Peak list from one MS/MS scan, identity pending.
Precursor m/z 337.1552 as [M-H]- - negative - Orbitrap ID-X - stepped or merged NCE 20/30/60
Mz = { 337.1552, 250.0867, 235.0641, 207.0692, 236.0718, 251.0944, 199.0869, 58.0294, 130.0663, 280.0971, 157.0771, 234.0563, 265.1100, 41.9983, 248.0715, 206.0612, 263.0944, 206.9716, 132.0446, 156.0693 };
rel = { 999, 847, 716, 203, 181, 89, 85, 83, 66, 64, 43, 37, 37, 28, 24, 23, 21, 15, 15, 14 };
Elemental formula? C20H22N2O3
Output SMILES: COc1cccc(C(CNC(C)=O)c2c[nH]c3ccccc23)c1OC
